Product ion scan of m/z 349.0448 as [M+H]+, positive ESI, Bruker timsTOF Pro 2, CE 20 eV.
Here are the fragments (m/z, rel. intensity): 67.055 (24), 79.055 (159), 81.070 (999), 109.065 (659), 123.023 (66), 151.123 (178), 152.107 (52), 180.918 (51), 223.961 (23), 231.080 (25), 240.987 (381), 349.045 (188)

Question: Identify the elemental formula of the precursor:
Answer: C13H18ClN2O3S2+
Question: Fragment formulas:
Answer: 240.987 C6H10ClN2O2S2+; 180.918 C4H2ClO2S2+; 152.107 C9H14NO+; 151.123 C9H15N2+; 123.023 C2H7N2O2S+; 109.065 C7H9O+; 81.070 C6H9+; 79.055 C6H7+
Question: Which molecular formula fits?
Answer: C13H17ClN2O3S2
Question: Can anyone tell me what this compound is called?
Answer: N-[2-(5-chlorothiophene-2-sulfonamido)ethyl]-[1,1'-bi(cyclopropane)]-2-carboxamide
Question: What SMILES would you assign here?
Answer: C(=O)(NCCNS(=O)(=O)c1ccc(Cl)s1)C1CC1C1CC1
